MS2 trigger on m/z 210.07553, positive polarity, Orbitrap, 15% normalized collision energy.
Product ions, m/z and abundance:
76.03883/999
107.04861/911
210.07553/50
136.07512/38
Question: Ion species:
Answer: [M+H]+
Question: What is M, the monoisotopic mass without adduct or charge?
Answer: 209.0688
Question: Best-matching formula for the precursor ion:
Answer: C10H12NO4+
Question: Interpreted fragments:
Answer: 136.07512 C8H10NO+; 107.04861 C7H7O+; 76.03883 C2H6NO2+
Question: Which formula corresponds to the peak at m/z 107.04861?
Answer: C7H7O+
Question: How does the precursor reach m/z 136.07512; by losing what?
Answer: C2H2O3
Question: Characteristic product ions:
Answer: 107.04861 = hydroxybenzyl
Question: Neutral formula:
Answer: C10H11NO4
Question: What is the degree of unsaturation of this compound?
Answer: 6
Question: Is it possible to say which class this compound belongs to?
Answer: Carboxylic acids and derivatives
Question: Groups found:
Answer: carboxylic acid, amide, phenol, benzene ring
Question: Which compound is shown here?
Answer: 4-Hydroxyphenylacetylglycine
Question: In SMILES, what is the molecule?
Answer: O=C(O)CNC(=O)Cc1ccc(O)cc1
